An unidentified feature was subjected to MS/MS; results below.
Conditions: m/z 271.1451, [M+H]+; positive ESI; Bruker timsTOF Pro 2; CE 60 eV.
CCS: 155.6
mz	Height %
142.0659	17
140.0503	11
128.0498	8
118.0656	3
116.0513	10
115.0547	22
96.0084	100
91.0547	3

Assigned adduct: [M+H]+. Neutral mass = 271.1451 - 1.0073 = 270.1378 Da.
Of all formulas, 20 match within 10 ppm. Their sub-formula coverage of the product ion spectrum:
C13H19FN2O3 -0.5 ppm, 67%
C16H18N2O2 +3.7 ppm, 94%
C13H22N2O2S -8.8 ppm, 61%
Best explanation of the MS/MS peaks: C16H18N2O2 (+3.7 ppm, RDBE 9).
Fragment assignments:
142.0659 C10H8N+, loss of C6H11NO2
140.0503 C10H6N+, loss of C6H13NO2
128.0498 C9H6N+, loss of C7H13NO2
118.0656 C8H8N+, loss of C8H11NO2
116.0513 C8H6N+, loss of C8H13NO2
115.0547 C9H7+, loss of C7H12N2O2
96.0084 C4H2NO2+, loss of C12H17N
Cleavage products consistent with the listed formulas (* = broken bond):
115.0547 *CC(C)c1ccccc1*
96.0084 *C(=O)c1cocn1
Answer: C16H18N2O2, CC1CC(C)(C)N(C(=O)c2cocn2)c2ccccc21
